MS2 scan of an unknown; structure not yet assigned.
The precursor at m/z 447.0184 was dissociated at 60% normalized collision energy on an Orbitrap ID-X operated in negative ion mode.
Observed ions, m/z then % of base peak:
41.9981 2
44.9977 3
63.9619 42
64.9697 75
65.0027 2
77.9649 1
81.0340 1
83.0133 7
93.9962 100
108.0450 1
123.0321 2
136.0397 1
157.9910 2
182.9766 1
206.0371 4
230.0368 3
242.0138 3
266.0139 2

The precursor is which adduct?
[M+HCOO]-
Annotate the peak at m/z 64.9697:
HO2S-
How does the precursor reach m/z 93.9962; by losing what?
C16H13Cl2NO4
What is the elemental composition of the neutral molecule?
C16H16Cl2N2O4S
From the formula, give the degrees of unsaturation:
9
Which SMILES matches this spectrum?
CNS(=O)(=O)c1cc(C(=O)N2CCc3c(Cl)cc(Cl)cc3C2)c(C)o1
